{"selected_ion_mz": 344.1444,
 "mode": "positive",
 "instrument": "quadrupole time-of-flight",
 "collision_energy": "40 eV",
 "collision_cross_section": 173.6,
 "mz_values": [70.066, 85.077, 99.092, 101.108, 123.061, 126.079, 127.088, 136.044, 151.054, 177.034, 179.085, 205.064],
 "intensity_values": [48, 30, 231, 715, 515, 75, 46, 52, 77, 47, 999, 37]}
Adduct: [M+H]+
Formula: C15H22FN3O3S
Smiles: Cc1ccc(CNC(=O)N2CCCN(S(C)(=O)=O)CC2)cc1F
